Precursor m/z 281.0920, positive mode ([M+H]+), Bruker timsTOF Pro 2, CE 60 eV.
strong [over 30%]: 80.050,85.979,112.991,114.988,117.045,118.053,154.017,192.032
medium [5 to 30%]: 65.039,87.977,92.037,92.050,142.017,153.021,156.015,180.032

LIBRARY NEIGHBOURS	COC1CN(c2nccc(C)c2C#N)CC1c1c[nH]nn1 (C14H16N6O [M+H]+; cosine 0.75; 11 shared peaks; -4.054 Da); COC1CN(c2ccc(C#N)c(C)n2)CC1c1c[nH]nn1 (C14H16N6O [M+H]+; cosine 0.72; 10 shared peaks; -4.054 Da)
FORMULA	C11H13ClN6O
PRECURSOR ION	C11H14ClN6O+
FRAGMENTS	154.017 C6H5ClN3+, 112.991 C4H2ClN2+, 80.050 C5H6N+
SMILES	c1nc(N2CC(OC)C(c3c[nH]nn3)C2)ncc1Cl
